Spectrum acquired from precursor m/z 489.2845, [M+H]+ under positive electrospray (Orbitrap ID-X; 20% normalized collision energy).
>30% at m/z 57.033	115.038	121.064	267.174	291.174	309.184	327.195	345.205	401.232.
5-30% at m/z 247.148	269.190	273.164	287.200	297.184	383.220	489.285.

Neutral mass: 488.2774. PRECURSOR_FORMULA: C28H41O7+. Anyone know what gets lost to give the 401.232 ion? C4H8O2. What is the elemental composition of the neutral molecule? C28H40O7. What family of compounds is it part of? Steroids and steroid derivatives / Pregnane steroids. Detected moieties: ester, ketone, alcohol, steroid-type tetracycle. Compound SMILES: C(CC)C(=O)OC1(C(=O)COC(=O)CC)CCC2C3CCC4=CC(=O)CCC4(C)C3C(O)CC21C. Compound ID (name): Hydrocortisone buteprate.
